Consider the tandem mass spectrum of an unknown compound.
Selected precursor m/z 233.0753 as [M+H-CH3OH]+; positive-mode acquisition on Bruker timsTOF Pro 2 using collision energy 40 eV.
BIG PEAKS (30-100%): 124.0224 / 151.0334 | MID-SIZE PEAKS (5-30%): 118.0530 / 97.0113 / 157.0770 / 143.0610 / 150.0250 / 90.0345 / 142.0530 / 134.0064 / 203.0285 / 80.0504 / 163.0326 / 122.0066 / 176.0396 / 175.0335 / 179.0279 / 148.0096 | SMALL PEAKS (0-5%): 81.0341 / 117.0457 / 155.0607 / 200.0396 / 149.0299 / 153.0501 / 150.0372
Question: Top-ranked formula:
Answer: C13H16N2O2S
Question: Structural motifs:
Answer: amide, methoxy, nitrile, thiophene
Question: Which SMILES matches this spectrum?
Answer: CCc1cc(C#N)c(NC(=O)C(OC)C2CC2)s1
